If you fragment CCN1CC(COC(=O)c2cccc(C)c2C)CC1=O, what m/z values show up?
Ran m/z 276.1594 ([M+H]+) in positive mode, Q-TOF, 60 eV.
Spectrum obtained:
"peak","m/e","rel_int"
"1","105.070","100"
"2","77.039","84"
"3","79.054","64"
"4","103.055","48"
"5","133.065","8"
"6","91.054","4"
"7","70.066","4"
